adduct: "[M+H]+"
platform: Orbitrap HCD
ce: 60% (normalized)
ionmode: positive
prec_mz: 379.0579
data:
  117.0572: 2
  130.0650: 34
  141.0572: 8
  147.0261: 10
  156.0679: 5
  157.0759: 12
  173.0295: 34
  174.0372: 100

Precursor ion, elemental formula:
C17H16FN2O3S2+
Product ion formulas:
174.0372 C10H8NS+
What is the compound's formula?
C17H15FN2O3S2
Which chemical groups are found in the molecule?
methoxy; sulfonamide; benzene ring; pyridine; thiophene; aryl fluoride
Assigned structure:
COc1ccc(F)cc1S(=O)(=O)NCc1cccnc1-c1ccsc1
